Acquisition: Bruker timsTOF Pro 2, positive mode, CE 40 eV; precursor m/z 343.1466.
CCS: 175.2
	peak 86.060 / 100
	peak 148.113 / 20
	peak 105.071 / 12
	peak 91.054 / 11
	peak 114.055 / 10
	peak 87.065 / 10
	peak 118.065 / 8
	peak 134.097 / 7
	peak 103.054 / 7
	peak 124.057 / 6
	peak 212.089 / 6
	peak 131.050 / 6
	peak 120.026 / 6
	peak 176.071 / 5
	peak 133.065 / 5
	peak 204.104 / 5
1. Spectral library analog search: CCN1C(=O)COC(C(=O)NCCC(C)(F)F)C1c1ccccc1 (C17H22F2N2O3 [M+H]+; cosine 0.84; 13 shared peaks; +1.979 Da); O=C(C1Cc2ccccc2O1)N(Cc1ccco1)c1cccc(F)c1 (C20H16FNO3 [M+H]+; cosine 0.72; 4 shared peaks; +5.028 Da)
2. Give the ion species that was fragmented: [M+H]+
3. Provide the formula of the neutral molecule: C16H20F2N2O4
4. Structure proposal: CCN1C(=O)COC(C(=O)NCC(F)(F)CO)C1c1ccccc1
5. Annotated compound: (2S,3R)-N-(2,2-difluoro-3-hydroxypropyl)-4-ethyl-5-oxo-3-phenylmorpholine-2-carboxamide
